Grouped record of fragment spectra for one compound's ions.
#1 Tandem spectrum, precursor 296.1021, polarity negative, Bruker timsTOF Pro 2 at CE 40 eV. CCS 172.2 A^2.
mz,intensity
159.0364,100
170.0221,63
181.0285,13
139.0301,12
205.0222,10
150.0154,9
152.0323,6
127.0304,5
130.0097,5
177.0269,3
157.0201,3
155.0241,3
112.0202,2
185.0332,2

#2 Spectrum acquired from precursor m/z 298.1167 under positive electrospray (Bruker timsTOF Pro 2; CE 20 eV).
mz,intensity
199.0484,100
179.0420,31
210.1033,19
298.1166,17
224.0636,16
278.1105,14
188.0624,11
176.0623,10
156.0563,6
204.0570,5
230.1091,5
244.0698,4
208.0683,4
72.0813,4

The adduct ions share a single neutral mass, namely 297.1094 from 296.1021 as [M-H]-; 297.1094 from 298.1167 as [M+H]+.
formula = C14H14F3N3O
fragments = from the [M-H]- precursor, 205.0222 C10H3F2N2O-; 170.0221 C8H3F3N-; 159.0364 C9H4FN2-; 150.0154 C8H2F2N-; 139.0301 C9H3N2-
smiles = N#Cc1cc(NCC(=O)NCC2CC2)ccc1C(F)(F)F
